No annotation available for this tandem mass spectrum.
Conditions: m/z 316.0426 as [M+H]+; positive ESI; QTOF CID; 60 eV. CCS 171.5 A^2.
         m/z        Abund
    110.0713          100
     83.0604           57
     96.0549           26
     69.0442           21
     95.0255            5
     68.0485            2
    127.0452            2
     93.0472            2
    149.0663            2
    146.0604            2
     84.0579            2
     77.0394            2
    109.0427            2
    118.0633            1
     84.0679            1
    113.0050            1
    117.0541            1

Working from [M+H]+: M = 316.0426 - 1.0073 = 315.0353 Da.
formula_candidates=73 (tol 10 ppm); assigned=C11H13N3O4S2; error=+1.8 ppm; rdbe=7
Consistent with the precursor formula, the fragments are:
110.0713 C5H8N3+, loss of C6H6O4S2
96.0549 C4H6N3+, loss of C7H8O4S2
83.0604 C4H7N2+, loss of C7H7NO4S2
69.0442 C3H5N2+, loss of C8H9NO4S2
Fragment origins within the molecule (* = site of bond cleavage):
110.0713 *N(C)c1cnn(C)c1
83.0604 *c1cnn(C)c1
69.0442 *c1cnn(*)c1
Identified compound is 3-methyl-5-[methyl(1-methyl-1H-pyrazol-4-yl)sulfamoyl]thiophene-2-carboxylic acid; C11H13N3O4S2; Cc1cc(S(=O)(=O)N(C)c2cnn(C)c2)sc1C(=O)O
